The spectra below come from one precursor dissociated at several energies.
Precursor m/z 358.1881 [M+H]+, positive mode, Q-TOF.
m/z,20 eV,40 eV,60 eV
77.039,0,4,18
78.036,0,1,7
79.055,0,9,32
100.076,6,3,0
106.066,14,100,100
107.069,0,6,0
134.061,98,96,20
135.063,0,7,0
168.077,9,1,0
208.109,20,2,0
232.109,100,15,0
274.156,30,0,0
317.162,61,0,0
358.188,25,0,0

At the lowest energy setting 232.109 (C12H14N3O2+) is the base peak; at the highest, 106.066 (C7H8N+) is.
fragments: 274.156 C15H20N3O2+, 232.109 C12H14N3O2+, 208.109 C10H14N3O2+, 134.061 C8H8NO+, 106.066 C7H8N+, 77.039 C6H5+
formula: C18H23N5O3
smiles: c1(C2COCCN2C2CN(C(=O)c3cccn3C3CC3)C2)nc(C)no1
